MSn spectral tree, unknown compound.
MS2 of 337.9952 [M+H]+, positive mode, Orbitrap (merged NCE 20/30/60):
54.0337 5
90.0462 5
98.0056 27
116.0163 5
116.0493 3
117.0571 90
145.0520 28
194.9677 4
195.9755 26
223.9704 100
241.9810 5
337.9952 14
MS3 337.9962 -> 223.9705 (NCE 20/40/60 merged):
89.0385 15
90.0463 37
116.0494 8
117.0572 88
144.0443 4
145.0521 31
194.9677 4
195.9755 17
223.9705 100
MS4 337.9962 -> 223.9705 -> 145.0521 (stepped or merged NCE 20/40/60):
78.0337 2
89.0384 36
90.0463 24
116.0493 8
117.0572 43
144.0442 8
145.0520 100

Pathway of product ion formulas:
C13H13BrN3OS+ -(C4H6N2S)-> C9H7BrNO+ -(Br)-> C9H7NO+
- Molecular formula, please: C13H12BrN3OS
- What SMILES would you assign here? O=C(NCc1nccs1)c1cc(Br)cnc1C1CC1
